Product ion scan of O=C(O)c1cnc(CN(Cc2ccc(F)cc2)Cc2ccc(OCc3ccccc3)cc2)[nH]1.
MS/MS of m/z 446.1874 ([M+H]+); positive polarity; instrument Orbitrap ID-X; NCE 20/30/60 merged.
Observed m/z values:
91.0541 999
197.0963 389
160.0871 67
359.1272 42
148.0506 42
134.0839 42
239.1340 23
178.0978 22
